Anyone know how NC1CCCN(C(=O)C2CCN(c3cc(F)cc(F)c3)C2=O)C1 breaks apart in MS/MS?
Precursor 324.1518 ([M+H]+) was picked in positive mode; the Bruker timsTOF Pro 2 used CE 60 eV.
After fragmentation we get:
84.081, int 100 [C5H10N+]; 113.020, int 20 [C6H3F2+]
140.032, int 72 [C7H4F2N+]; 148.057, int 13
153.039, int 50 [C8H5F2N+]; 168.063, int 45 [C9H8F2N+]
196.058, int 17 [C10H8F2NO+]; 224.052, int 69 [C11H8F2NO2+]
CCS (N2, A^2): 177.6
